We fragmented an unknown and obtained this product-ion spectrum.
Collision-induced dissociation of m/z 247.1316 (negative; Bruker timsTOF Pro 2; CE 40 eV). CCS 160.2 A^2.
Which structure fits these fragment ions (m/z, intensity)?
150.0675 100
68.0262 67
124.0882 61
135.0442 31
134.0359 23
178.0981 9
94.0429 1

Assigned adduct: [M-H]-. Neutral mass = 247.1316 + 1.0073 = 248.1389 Da.
formula_candidates=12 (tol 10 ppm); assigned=C11H16N6O; error=+1.3 ppm; rdbe=7
Fragment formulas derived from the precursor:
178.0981 C9H12N3O-, loss of C2H3N3
150.0675 C7H8N3O-, loss of C4H7N3
134.0359 C6H4N3O-, loss of C5H11N3
124.0882 C6H10N3-, loss of C5H5N3O
68.0262 C2H2N3-, loss of C9H13N3O
Substructures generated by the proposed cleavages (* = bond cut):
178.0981 *C(C)C(=O)Nc1cc(C(C)C)n[nH]1
150.0675 *C(=O)Nc1cc(C(C)C)n[nH]1
124.0882 *Nc1cc(C(C)C)n[nH]1
68.0262 *n1cncn1
Result: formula C11H16N6O, SMILES CC(C)c1cc(NC(=O)C(C)n2cncn2)[nH]n1
